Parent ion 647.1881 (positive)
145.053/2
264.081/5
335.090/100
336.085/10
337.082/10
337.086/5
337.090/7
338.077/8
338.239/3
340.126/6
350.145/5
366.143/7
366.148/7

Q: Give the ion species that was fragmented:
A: [2M+Na]+
Q: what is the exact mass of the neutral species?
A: 312.0989
Q: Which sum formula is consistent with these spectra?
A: C13H17ClN4O3
Q: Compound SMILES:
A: O=C(c1nc(N2CCOCC2)ncc1Cl)N1CCOCC1
Q: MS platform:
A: Bruker timsTOF Pro 2
Q: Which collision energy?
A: 40 eV
Q: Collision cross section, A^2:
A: 243.4
